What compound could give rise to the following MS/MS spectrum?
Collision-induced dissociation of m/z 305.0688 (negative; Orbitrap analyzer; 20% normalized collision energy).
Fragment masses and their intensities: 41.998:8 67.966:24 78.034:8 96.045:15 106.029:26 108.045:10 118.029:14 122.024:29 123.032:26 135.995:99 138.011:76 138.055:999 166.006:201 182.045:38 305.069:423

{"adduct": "[M-H]-", "neutral_mass": "306.0771", "precursor_ion": "C15H14ClN2O3-", "fragments": "166.006 C8H5ClNO-; 138.055 C7H8NO2-; 138.011 C7H5ClN-", "formula": "C15H15ClN2O3", "rdbe": "9", "groups": "amide, methoxy, benzene ring, pyridine, aryl chloride", "smiles": "COc1cn(C)c(C(=O)NCc2ccc(Cl)cc2)cc1=O"}
